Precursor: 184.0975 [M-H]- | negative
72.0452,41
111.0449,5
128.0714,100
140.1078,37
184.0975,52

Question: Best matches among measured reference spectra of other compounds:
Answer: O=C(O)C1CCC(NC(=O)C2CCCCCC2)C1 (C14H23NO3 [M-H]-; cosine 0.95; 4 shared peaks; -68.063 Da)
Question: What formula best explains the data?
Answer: C9H15NO3
Question: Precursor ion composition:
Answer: C9H14NO3-
Question: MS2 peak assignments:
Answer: 140.1078 C8H14NO-; 128.0714 C6H10NO2-; 72.0452 C3H6NO-
Question: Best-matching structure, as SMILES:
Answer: CCC(=O)NC1CCC(C(=O)O)C1
Question: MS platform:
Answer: Orbitrap ID-X
Question: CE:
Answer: NCE 30%
